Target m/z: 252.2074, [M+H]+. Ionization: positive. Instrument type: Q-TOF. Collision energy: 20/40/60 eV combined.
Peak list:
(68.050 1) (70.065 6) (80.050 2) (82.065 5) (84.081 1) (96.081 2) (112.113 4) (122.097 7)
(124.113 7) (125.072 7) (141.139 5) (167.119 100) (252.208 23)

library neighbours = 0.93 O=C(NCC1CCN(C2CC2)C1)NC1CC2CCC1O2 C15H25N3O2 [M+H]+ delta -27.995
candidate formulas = C14H25N3O (+1.4 ppm), C11H26FN3O2 (-3.1 ppm), C7H22FN9 (+7.6 ppm)
formula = C14H25N3O
fragments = 167.119 C9H15N2O+, 141.139 C8H17N2+, 125.072 C6H9N2O+, 124.113 C8H14N+, 122.097 C8H12N+, 112.113 C7H14N+, 82.065 C5H8N+, 70.065 C4H8N+
name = 1-cyclopentyl-3-[(1-cyclopropylpyrrolidin-3-yl)methyl]urea
smiles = O=C(NCC1CCN(C2CC2)C1)NC1CCCC1
